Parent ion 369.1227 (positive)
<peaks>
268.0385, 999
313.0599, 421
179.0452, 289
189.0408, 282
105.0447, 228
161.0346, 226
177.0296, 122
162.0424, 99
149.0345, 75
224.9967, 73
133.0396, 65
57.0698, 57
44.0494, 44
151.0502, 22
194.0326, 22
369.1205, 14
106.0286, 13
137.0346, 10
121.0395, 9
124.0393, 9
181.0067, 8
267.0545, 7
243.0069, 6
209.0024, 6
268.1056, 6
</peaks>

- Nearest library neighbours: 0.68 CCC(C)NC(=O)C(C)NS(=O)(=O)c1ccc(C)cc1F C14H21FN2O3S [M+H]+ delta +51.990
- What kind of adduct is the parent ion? [M+H]+
- Elemental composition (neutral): C15H20N4O5S
- Precursor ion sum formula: C15H21N4O5S+
- Which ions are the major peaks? 313.0599 C11H13N4O5S+; 268.0385 C10H10N3O4S+; 161.0346 C8H5N2O2+
- Which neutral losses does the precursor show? C4H8 (butene) to 313.0599
- Notable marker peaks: 57.0698 = butyl cation
- Can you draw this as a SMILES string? O=S(=O)(NC(C)C(=O)NC(C)(C)C)c1ccc2[nH]c(=O)c(=O)[nH]c2c1
- Name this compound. N-tert-butyl-2-(2,3-dioxo-1,2,3,4-tetrahydroquinoxaline-6-sulfonamido)propanamide
- Which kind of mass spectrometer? Orbitrap ID-X
- Collision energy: stepped or merged NCE 15/20/60
